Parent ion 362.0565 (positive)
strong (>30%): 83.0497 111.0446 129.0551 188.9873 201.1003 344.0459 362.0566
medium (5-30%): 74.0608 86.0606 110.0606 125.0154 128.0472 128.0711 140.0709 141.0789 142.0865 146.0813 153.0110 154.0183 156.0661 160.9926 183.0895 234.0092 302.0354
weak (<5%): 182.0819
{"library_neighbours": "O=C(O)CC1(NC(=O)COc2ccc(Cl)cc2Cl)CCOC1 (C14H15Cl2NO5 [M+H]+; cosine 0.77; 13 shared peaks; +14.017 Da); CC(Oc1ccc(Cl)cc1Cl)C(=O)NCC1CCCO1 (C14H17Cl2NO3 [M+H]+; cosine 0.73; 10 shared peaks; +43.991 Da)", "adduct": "[M+H]+", "formula": "C15H17Cl2NO5", "fragments": "344.0459 C15H16Cl2NO4+; 201.1003 C9H15NO4+; 188.9873 C8H7Cl2O+; 129.0551 C6H9O3+; 83.0497 C5H7O+", "neutral_losses": "H2O (water) to 344.0459", "smiles": "CC(Oc1ccc(Cl)cc1Cl)C(=O)NC1(CC(=O)O)CCOC1", "instrument": "Bruker timsTOF Pro 2", "collision_energy": "20/40/60 eV combined", "ccs": "177.8"}
